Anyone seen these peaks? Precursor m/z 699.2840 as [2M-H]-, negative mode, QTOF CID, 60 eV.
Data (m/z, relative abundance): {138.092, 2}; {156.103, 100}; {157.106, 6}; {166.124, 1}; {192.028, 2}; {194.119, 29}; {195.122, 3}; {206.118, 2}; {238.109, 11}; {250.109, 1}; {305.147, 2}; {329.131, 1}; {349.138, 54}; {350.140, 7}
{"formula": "C15H21F3N2O4", "smiles": "O=C(O)CCC1CCCCN1C(=O)C1CC(=O)N(CC(F)(F)F)C1"}
